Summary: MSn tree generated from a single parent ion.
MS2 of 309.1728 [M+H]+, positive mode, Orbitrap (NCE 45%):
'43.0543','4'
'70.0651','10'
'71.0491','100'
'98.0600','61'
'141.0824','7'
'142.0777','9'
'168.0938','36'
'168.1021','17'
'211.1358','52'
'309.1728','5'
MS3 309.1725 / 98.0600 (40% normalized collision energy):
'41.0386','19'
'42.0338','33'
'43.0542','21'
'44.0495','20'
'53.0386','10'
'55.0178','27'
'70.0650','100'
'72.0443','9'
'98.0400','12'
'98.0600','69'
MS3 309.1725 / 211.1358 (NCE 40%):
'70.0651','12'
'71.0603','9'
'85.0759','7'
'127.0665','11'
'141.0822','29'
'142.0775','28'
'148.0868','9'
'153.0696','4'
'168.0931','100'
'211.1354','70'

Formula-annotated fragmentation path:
C15H22FN4O2+, minus C10H14FN3O gives C5H8NO+
C15H22FN4O2+, minus C5H6O2 gives C10H16FN4+
Formula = C15H21FN4O2
Smiles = CCc1ncnc(N2CCN(C(=O)C3CCCO3)CC2)c1F
